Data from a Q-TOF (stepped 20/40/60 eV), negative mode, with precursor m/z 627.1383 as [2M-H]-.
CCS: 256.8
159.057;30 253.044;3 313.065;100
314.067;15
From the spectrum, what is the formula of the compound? C16H14N2O3S. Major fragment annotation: 313.065 C16H13N2O3S-; 159.057 C9H7N2O-. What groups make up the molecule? carboxylic acid, amide, benzene ring, indole, thiophene. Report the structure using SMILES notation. OC(=O)CC(NC(=O)c1ccc2cc[nH]c2c1)c1cccs1.
